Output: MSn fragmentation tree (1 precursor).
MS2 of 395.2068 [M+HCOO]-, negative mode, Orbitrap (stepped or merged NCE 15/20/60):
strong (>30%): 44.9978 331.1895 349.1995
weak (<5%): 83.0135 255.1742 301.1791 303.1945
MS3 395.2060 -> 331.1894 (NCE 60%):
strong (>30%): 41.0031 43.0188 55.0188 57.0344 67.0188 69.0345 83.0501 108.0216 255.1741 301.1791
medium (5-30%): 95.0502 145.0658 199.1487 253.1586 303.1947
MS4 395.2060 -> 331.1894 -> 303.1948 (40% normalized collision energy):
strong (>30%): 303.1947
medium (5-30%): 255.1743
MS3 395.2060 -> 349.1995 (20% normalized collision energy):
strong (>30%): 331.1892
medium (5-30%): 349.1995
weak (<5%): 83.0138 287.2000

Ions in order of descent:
C21H31O7- -(CH4O3)-> C20H27O4- -(CO)-> C19H27O3-
C21H31O7- -(CH2O2)-> C20H29O5-
Which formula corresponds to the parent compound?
C20H30O5
State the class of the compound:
Prenol lipids / Terpene lactones
Molecular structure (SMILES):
C=C1CCC2C(C)(CO)C(O)CCC2(C)C1CC(O)C1=CCOC1=O
It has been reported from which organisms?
Andrographis paniculata
